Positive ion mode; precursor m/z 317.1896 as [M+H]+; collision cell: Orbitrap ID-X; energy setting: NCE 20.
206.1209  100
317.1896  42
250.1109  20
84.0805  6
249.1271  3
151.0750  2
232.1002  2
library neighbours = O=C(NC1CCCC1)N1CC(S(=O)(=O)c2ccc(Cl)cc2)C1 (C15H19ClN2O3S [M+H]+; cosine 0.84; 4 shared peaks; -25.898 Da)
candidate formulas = C15H25F5O (-0.7 ppm), C15H28N2O3S (+0.8 ppm), C10H23F3N6O2 (-3.6 ppm), C16H21FN6 (+3.6 ppm); 10 CHNOPSFCl formulas within 5 ppm
formula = C15H28N2O3S
smiles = CC(C)CS(=O)(=O)C1CCN(C(=O)NC2CCCC2)CC1
